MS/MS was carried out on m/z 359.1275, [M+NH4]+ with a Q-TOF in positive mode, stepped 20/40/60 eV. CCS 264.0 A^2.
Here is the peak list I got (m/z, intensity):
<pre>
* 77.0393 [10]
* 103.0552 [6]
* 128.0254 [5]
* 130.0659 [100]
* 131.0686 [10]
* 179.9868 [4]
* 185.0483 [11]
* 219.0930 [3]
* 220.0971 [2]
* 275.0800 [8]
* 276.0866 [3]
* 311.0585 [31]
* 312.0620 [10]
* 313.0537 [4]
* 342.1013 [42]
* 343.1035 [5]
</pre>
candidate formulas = C15H19NO6S (+1.1 ppm), C18H16ClN3O2 (+1.7 ppm), C15H17ClFN3O3 (-1.7 ppm), C10H14F3N5O5 (-3.0 ppm), C16H20FNO2S2 (+5.1 ppm); 77 CHNOPSFCl formulas within 10 ppm
formula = C18H16ClN3O2
fragments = 342.1013 C18H17ClN3O2+, 311.0585 C17H12ClN2O2+, 185.0483 C8H10ClN2O+, 130.0659 C9H8N+, 77.0393 C6H5+
neutral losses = H3N (ammonia from the adduct) to 342.1013
smiles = C(=O)(Cc1c[nH]c2ccccc12)Nc1cc(C(=O)NC)ccc1Cl
